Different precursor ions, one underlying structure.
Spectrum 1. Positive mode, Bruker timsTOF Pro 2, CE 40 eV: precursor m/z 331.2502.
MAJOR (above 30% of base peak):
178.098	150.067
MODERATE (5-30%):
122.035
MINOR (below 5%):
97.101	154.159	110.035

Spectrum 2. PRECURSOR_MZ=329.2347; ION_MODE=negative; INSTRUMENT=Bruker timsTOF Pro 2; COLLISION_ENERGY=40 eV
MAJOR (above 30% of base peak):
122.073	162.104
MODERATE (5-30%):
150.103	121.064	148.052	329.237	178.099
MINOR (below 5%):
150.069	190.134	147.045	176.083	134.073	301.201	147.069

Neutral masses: 330.2429 from 331.2502 as [M+H]+; 330.2420 from 329.2347 as [M-H]-.
Question: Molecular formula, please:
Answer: C19H30N4O
Question: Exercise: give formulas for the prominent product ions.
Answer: from the [M+H]+ precursor, 178.098 C9H12N3O+, 150.067 C7H8N3O+
Question: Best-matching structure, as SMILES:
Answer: C(C1CCCCC1)N(C(=O)Nc1cc(C2CC2)n(CC)n1)C1CC1
